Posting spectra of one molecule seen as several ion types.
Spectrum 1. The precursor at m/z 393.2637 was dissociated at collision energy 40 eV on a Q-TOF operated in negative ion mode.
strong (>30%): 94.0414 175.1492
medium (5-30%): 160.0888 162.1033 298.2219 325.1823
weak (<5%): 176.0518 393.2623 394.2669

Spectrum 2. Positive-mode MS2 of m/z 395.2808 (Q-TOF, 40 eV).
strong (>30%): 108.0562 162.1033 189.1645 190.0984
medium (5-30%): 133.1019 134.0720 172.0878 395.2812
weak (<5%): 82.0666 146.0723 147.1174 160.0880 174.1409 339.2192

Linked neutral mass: 394.2710 from 393.2637 as [M-H]-, 394.2735 from 395.2808 as [M+H]+
Molecular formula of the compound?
C24H34N4O
MS2 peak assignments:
from the [M+H]+ precursor, 190.0984 C10H12N3O+; 189.1645 C14H21+; 162.1033 C9H12N3+; 134.0720 C7H8N3+; 108.0562 C5H6N3+
What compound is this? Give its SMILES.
C(Cc1c(C)cc(C(C)(C)C)cc1C)NC(=O)C1CCN(c2cnccn2)CC1
